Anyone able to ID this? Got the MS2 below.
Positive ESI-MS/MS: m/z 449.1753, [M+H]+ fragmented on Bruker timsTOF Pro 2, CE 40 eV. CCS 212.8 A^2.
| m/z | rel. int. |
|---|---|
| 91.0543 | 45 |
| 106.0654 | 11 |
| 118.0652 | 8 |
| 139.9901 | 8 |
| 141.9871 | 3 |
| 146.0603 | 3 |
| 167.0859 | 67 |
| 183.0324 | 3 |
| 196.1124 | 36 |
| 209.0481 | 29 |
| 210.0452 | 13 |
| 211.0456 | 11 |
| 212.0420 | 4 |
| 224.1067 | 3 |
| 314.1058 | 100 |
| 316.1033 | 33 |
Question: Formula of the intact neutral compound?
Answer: C25H25ClN4O2
Question: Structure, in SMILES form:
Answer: O=C(NCc1ccccc1)C(c1ccccc1)N1CCN(C(=O)c2ccncc2Cl)CC1
